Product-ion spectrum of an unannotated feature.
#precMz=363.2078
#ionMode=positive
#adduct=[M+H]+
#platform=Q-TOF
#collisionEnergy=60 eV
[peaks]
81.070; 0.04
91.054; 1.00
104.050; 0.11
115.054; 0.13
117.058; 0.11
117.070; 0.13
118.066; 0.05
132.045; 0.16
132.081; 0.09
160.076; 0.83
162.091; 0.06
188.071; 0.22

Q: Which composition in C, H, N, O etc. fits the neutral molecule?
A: C23H26N2O2
Q: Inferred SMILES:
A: O=C(NCC1(c2ccccc2)CCCC1)c1cccc(N2CCCC2=O)c1
